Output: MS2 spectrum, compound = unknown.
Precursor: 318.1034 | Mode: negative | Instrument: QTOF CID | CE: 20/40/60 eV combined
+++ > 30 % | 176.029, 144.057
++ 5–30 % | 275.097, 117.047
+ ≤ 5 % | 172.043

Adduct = [M-H]-
Neutral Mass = 319.1103
Fragments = 275.097 C13H15N4OS-, 176.029 C8H6N3S-, 144.057 C8H6N3-
Formula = C14H17N5O2S
Rdbe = 9
Groups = amide, urea, thioether, benzene ring
Smiles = CC(C)C(Sc1nncn1-c1ccccc1)C(=O)NC(N)=O
Name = {3-methyl-2-[(4-phenyl-4H-1,2,4-triazol-3-yl)sulfanyl]butanoyl}urea
